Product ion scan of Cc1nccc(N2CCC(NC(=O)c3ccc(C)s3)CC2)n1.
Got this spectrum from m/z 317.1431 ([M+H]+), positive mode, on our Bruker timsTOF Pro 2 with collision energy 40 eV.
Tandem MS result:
mz,intensity
93.046,3
110.072,2
122.072,29
125.006,100
148.088,5
176.119,15
208.080,2
317.144,5
Ion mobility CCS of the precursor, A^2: 181.4
